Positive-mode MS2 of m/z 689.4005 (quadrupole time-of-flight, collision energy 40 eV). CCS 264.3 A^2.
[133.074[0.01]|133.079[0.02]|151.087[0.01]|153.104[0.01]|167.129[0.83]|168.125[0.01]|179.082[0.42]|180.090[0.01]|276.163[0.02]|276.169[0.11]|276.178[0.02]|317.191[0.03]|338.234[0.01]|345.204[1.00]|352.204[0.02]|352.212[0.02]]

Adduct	[2M+H]+
Formula	C17H24N6O2
Fragments	345.204 C17H25N6O2+, 276.169 C15H22N3O2+, 179.082 C9H11N2O2+, 167.129 C8H15N4+
Smiles	C1CCC(Cn2ccnn2)CN1C(=O)c1c[nH]nc1C1CCOCC1
